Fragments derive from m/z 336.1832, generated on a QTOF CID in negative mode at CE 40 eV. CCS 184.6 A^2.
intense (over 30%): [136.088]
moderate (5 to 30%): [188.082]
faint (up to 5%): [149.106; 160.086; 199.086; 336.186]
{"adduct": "[M-H]-", "formula": "C19H23N5O", "fragments": "188.082 C10H10N3O-, 136.088 C7H10N3-", "name": "(4R,5S)-1-cyclopropyl-4-[(2-ethyl-6-methylpyrimidin-4-yl)amino]-5-(pyridin-3-yl)pyrrolidin-2-one", "smiles": "CCc1nc(C)cc(NC2CC(=O)N(C3CC3)C2c2cccnc2)n1"}
